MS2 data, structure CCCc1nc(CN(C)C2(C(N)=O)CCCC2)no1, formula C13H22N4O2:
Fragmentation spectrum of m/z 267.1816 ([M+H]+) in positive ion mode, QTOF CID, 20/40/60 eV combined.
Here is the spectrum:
# S (over 30%)
98.0967 [C6H12N+], 110.0968 [C7H12N+], 222.1606 [C12H20N3O+]
# M (5 to 30%)
81.0702 [C6H9+], 96.0809 [C6H10N+], 127.1233 [C7H15N2+], 155.1182 [C8H15N2O+]
# W (up to 5%)
68.0496 [C4H6N+], 69.0703 [C5H9+], 84.0807 [C5H10N+], 94.0656 [C6H8N+], 116.0497, 135.0918 [C8H11N2+], 150.1033 [C8H12N3+], 152.1185 [C8H14N3+], 267.1814 [C13H23N4O2+]
CCS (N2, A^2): 164.2
